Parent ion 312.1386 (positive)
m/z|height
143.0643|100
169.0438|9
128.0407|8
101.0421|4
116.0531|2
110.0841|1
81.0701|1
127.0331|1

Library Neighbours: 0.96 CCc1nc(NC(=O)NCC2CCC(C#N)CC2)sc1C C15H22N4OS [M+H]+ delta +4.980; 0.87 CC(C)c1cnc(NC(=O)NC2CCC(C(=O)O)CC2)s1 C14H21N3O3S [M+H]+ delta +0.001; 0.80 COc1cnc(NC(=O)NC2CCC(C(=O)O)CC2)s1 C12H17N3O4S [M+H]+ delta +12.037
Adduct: [M+H]+
Formula: C14H21N3O3S
Fragments: 169.0438 C7H9N2OS+, 143.0643 C6H11N2S+, 128.0407 C5H8N2S+
Groups: carboxylic acid; urea; thiazole
Smiles: CCc1nc(NC(=O)NC2CCC(C(=O)O)CC2)sc1C
Instrument: Bruker timsTOF Pro 2
Collision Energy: 40 eV
Ccs: 173.3
